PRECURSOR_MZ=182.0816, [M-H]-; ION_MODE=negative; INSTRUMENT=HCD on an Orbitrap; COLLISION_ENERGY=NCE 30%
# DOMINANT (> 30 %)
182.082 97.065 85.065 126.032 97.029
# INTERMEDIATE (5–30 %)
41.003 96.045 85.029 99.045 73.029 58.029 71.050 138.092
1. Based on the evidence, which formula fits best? C9H13NO3
2. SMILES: C(c1c(C)noc1C)C(C)C(=O)O
